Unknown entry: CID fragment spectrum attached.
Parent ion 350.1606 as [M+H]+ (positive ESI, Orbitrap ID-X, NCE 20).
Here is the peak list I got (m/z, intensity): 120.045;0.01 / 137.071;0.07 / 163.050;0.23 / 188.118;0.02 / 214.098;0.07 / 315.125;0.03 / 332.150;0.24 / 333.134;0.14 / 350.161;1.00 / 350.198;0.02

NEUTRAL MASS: 349.1539
PRECURSOR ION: C19H20N5O2+
FRAGMENTS: 333.134 C19H17N4O2+; 332.150 C19H18N5O+; 214.098 C12H12N3O+; 163.050 C8H7N2O2+; 137.071 C7H9N2O+
NEUTRAL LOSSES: H3N (ammonia) to 333.134; H2O (water) to 332.150
FORMULA: C19H19N5O2
RDBE: 13
GROUPS: amide, urea, benzene ring, pyrazole
SMILES: Cc1cc(C)cc(-c2cc(NC(=O)c3ccc(NC(N)=O)cc3)n[nH]2)c1
NAME: 4-(carbamoylamino)-N-[3-(3,5-dimethylphenyl)-1H-pyrazol-5-yl]benzamide
